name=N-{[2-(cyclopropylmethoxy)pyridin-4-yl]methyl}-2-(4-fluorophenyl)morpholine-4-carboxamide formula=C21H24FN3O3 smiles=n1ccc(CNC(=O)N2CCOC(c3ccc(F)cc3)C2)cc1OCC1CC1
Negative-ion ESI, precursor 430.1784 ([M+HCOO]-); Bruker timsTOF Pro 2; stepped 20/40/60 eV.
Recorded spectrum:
119.050 5
137.040 11
150.072 33
160.077 15
180.083 42
203.083 26
384.173 100
